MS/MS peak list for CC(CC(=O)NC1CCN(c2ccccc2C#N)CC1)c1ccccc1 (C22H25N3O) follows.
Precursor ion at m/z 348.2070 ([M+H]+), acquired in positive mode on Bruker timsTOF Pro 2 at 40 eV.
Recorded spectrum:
Peak m/z,INTENSITY [%],label
79.0544,3,C6H7+
91.0546,6,C7H7+
105.0702,100,C8H9+
131.0607,12,C8H7N2+
157.0761,5,C10H9N2+
168.0813,10,C12H10N+
185.1079,82,C12H13N2+
202.1337,5,C12H16N3+
